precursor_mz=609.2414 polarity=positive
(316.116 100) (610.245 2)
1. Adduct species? [2M+Na]+
2. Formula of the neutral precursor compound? C15H19NO5
3. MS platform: Bruker timsTOF Pro 2
4. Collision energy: 20 eV
5. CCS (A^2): 241.9
